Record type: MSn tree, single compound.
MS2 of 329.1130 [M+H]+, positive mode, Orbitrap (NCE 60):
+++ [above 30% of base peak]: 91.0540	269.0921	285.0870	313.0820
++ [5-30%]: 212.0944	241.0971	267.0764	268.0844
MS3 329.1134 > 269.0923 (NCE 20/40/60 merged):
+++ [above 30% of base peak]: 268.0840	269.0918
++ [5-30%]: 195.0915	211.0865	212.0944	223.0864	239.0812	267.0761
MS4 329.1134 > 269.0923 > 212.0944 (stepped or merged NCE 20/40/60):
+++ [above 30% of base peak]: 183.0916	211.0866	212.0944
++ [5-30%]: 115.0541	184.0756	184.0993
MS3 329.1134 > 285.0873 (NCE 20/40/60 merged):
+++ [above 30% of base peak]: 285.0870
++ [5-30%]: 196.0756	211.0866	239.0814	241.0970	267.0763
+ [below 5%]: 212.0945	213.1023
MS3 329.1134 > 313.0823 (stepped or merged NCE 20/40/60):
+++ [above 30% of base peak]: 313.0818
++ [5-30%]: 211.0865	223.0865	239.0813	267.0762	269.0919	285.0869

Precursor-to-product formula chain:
C17H17N2O5+ -(C2H4O2)-> C15H13N2O3+
C17H17N2O5+ -(C2H4O)-> C15H13N2O4+
C17H17N2O5+ -(CH4)-> C16H13N2O5+
What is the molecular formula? C17H16N2O5
Structure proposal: COc1cc2nc(O)c3c(C)nc(C)c(C(=O)O)c3c2cc1OC
Record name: 8,9-dimethoxy-2,4-dimethyl-5-oxo-5,6-dihydrobenzo[c][2,7]naphthyridine-1-carboxylic acid
